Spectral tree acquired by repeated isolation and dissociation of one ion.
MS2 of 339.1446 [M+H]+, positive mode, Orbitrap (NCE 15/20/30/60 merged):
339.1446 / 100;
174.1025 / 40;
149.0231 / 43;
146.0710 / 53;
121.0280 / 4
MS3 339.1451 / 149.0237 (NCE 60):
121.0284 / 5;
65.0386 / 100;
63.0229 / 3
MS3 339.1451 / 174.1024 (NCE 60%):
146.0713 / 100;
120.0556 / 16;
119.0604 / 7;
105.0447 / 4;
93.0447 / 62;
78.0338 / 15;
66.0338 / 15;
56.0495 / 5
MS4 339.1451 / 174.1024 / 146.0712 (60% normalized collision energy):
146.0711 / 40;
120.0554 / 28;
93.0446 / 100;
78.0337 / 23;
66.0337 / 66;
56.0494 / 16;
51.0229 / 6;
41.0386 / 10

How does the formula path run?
C18H19N4O3+, minus C10H14N4 gives C8H5O3+
C18H19N4O3+, minus C8H7NO3 gives C10H12N3+, minus C2H4 gives C8H8N3+
formula	C18H18N4O3
smiles	O=C(NCCc1nc2cccnc2n1CC)c1ccc2c(c1)OCO2
name	N-(2-{3-ETHYL-3H-IMIDAZO[4,5-B]PYRIDIN-2-YL}ETHYL)-2H-1,3-BENZODIOXOLE-5-CARBOXAMIDE
